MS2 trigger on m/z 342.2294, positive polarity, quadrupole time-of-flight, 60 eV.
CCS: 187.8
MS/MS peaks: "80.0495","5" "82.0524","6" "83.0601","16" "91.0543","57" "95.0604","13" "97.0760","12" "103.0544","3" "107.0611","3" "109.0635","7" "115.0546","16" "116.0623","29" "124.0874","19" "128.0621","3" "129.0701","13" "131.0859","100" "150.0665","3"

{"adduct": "[M+H]+", "formula": "C19H27N5O", "smiles": "CN(C)C(CNC(=O)NCc1ccc2c(c1)CCC2)c1cnn(C)c1"}
